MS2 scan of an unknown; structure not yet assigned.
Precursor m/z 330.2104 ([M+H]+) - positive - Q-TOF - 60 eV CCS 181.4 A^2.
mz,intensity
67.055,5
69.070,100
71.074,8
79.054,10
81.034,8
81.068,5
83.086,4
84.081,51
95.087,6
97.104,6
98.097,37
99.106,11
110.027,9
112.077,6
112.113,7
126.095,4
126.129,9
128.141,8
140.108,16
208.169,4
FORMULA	C17H31NO3S
NAME	4-(2-cycloheptylacetyl)-2,2-diethyl-1lambda6-thiomorpholine-1,1-dione
SMILES	CCC1(CC)CN(C(=O)CC2CCCCCC2)CCS1(=O)=O
